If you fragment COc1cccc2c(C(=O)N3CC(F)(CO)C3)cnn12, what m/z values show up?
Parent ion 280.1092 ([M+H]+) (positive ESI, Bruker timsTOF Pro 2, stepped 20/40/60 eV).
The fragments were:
Major [>30%] at m/z 132.034, 160.027 [C8H4N2O2+], 175.051 [C9H7N2O2+], 280.110 [C13H15FN3O3+].
Moderate [5-30%] at m/z 104.037 [C6H4N2+], 119.061 [C7H7N2+], 147.056 [C8H7N2O+].
Minor [<5%] at m/z 77.026 [C5H3N+], 90.034, 92.049.
